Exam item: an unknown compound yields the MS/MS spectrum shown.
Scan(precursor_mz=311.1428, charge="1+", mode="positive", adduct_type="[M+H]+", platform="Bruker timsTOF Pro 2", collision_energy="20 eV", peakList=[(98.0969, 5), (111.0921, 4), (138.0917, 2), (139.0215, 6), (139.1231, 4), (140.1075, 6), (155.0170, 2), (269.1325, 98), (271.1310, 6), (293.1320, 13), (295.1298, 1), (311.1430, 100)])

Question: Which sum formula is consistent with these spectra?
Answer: C15H22N2O3S
Question: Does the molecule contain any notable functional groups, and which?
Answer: amide; sulfonamide; benzene ring; piperidine
Question: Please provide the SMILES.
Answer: CC(=O)N1CCCC(CNS(=O)(=O)c2ccc(C)cc2)C1
